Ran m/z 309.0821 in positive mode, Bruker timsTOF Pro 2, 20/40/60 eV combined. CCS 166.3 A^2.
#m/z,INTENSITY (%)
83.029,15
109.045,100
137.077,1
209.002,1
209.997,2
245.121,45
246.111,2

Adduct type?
[M+H]+
Neutral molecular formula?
C13H13FN4O2S
Assigned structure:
CCn1ncc(C#N)c1NS(=O)(=O)Cc1cccc(F)c1
